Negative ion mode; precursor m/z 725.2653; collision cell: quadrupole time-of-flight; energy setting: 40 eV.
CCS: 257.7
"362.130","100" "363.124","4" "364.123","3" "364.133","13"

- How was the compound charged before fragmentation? [2M-H]-
- Which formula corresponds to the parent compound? C16H21N5O3S
